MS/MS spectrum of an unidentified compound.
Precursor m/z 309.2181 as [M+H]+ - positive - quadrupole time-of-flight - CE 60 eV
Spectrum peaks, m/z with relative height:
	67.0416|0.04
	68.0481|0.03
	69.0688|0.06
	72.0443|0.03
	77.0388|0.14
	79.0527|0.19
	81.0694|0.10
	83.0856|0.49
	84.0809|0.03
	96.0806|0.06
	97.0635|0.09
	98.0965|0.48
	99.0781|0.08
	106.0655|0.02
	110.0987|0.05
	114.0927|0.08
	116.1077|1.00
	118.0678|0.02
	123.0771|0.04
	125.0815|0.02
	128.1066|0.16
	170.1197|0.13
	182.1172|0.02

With [M+H]+ as the ion type, we get M = 309.2181 - 1.0073 = 308.2108.
With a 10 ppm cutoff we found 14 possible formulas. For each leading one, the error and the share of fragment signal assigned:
C10H28N8OS +0.5 ppm, 80%
C17H28N2O3 +2.7 ppm, 84%
C11H29N6O2P +6.0 ppm, 82%
C10H25FN8O2 +7.7 ppm, 82%
Given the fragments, C17H28N2O3 is the most plausible formula (+2.7 ppm; RDBE 5).
Sub-formulas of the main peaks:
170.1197 C9H16NO2+, loss of C8H13NO
128.1066 C7H14NO+, loss of C10H15NO2
116.1077 C6H14NO+, loss of C11H15NO2
114.0927 C6H12NO+, loss of C11H17NO2
98.0965 C6H12N+, loss of C11H17NO3
97.0635 C6H9O+, loss of C11H20N2O2
83.0856 C6H11+, loss of C11H18N2O3
81.0694 C6H9+, loss of C11H20N2O3
77.0388 C6H5+, loss of C11H24N2O3
Proposed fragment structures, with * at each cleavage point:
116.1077 *N1CCC(CCO)C1
114.0927 *N1CCC(CCO)C1
98.0965 *CCC1CCN(*)C1
83.0856 *C1CCCCC1
This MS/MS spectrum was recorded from C1C(CCO)CCN1C(=O)C1CN(C(=O)C2CCCCC2)C1, which has the formula C17H28N2O3.
